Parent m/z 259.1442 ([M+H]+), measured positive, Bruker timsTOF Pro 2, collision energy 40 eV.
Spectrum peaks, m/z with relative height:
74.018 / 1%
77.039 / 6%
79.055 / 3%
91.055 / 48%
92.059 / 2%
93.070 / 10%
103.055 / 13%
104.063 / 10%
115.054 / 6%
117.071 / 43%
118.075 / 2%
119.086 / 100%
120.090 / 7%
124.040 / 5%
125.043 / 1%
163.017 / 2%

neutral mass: 258.1368
precursor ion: C15H19N2O2+
diagnostic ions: 91.055 = benzyl/tropylium, 77.039 = phenyl
formula: C15H18N2O2
smiles: CCc1ccccc1CNC(=O)c1nc(C)oc1C
